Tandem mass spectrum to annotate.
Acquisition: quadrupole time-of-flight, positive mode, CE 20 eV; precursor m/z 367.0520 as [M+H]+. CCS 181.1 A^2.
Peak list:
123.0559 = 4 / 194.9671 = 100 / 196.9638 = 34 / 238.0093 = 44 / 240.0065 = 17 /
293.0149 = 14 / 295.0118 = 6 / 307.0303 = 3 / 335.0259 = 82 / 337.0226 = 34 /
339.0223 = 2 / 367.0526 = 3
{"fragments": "335.0259 C15H12ClN2O3S+, 238.0093 C11H9ClNOS+, 194.9671 C9H4ClOS+", "neutral_losses": "CH4O (methanol) to 335.0259", "formula": "C16H15ClN2O4S", "smiles": "C(C(=O)OC)C1C(=O)NCCN1C(=O)c1sc2ccccc2c1Cl"}
